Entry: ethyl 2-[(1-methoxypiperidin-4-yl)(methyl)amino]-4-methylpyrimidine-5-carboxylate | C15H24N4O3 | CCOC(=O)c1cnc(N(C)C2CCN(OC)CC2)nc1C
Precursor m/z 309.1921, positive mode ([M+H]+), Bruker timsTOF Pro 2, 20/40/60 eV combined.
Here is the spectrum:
strong (>30%): 82.0655 114.0921 309.1927
medium (5-30%): 67.0419 80.0497 84.0807 86.0604 150.0670 168.0777 196.1085
weak (<5%): 85.0651
